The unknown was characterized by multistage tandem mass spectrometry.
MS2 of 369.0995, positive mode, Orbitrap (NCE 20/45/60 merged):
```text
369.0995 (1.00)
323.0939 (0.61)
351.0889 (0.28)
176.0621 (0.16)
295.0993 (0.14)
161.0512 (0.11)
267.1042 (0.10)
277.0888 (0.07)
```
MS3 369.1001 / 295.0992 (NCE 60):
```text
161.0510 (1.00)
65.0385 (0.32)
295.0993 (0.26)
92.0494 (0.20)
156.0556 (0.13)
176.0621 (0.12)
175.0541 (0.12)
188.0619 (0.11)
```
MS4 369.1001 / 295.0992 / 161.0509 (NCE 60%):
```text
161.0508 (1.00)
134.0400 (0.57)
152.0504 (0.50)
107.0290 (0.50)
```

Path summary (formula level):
C18H14FN4O4+, minus C2H2O3 gives C16H12FN4O+
adduct: [M+H]+
formula: C18H13FN4O4
smiles: O=C(O)c1ccc(Nc2nc(Nc3cccc(C(=O)O)c3)ncc2F)cc1
